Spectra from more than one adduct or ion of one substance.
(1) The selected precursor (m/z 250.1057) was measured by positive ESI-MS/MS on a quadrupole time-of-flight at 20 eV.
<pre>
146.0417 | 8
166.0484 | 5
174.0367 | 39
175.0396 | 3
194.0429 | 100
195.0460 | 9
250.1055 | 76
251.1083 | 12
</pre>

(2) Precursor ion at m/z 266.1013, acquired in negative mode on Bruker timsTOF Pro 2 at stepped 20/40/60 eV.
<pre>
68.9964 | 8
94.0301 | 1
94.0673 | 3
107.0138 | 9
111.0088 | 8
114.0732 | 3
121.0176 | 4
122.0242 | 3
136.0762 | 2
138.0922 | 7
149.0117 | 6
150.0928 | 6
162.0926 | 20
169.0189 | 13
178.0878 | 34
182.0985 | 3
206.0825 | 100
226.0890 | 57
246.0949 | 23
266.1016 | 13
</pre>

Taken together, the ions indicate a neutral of 267.1090 from 250.1057 as [M+H-H2O]+; 267.1086 from 266.1013 as [M-H]-.
What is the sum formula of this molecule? C11H16F3NO3. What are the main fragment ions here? from the [M+H-H2O]+ precursor, 194.0429 C7H7F3NO2+, 174.0367 C7H6F2NO2+, 166.0484 C6H7F3NO+, 146.0417 C6H6F2NO+. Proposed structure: CCCCN(CC(F)(F)F)C(=O)C1CC1C(=O)O.
